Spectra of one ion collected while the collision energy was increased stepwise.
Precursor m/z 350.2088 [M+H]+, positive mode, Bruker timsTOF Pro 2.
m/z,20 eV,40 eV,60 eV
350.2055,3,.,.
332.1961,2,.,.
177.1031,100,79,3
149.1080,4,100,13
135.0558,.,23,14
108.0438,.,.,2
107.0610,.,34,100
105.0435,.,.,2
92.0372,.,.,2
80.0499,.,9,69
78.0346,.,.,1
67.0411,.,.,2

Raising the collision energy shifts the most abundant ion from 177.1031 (C10H13N2O+) to 107.0610 (C6H7N2+).
What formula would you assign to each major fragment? 177.1031 C10H13N2O+, 149.1080 C9H13N2+, 135.0558 C7H7N2O+, 107.0610 C6H7N2+, 80.0499 C5H6N+. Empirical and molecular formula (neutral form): C18H27N3O4. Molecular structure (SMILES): CCCn1ncc(C(=O)NCC(C(=O)O)C2CCOCC2)c1C1CC1.
